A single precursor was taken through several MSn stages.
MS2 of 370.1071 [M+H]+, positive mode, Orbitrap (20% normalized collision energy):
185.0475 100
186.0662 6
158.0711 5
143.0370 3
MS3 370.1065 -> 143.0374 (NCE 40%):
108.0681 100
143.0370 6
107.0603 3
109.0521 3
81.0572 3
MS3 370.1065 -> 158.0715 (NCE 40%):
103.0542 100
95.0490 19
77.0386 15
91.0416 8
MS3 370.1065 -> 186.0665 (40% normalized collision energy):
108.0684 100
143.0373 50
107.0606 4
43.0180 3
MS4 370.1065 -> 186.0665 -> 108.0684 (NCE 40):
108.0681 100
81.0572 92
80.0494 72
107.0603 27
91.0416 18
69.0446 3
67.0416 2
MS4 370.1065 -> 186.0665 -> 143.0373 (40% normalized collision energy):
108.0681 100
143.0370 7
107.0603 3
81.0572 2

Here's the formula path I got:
C18H17ClN5O2+ -(C12H9N3O2)-> C6H8ClN2+
C18H17ClN5O2+ -(C9H9ClN2O2)-> C9H8N3+
C18H17ClN5O2+ -(C8H9ClN2O)-> C10H8N3O+ -(CH3N2)-> C9H5NO+
MolecularFormula:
C18H16ClN5O2
Top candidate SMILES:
CC(=O)Nc1cc(NC(=O)Cc2cnn(-c3ccccc3)n2)ccc1Cl
